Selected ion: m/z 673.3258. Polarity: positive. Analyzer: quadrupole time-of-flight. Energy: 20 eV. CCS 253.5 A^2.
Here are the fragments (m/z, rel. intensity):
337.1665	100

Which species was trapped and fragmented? [2M+H]+. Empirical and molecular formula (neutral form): C19H20N4O2. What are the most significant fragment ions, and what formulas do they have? 337.1665 C19H21N4O2+.
